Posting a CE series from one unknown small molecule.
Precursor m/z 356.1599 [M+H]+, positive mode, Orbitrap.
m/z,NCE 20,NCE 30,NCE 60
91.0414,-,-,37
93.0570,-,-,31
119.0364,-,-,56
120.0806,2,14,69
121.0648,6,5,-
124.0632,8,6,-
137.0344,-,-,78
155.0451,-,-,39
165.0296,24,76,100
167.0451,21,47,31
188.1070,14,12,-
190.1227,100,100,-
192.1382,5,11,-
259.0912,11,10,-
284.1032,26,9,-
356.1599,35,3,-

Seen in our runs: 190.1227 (C12H16NO+) tops the low-energy scan, 165.0296 (C7H5N2O3+) tops the high-energy scan.
Q: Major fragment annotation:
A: 284.1032 C15H14N3O3+, 192.1382 C12H18NO+, 190.1227 C12H16NO+, 188.1070 C12H14NO+, 167.0451 C7H7N2O3+, 165.0296 C7H5N2O3+, 137.0344 C6H5N2O2+, 120.0806 C8H10N+
Q: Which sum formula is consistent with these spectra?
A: C19H21N3O4
Q: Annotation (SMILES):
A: n1cc([N+](=O)[O-])cc(C(=O)N2CC(c3ccccc3)OCC2(C)C)c1C
